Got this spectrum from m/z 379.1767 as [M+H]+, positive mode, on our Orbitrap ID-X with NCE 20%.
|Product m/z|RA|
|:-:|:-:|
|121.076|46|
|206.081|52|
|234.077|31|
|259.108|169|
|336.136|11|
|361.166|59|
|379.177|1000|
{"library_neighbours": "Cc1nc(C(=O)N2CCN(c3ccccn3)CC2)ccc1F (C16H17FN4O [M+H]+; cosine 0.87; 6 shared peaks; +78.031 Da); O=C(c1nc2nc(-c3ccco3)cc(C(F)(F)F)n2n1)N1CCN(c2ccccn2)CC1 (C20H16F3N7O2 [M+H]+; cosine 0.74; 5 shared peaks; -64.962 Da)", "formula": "C21H22N4O3", "fragments": "361.166 C21H21N4O2+; 259.108 C14H15N2O3+; 121.076 C7H9N2+", "smiles": "COc1ccc2nc(C(=O)N3CCN(c4ccccn4)CC3)cc(OC)c2c1"}
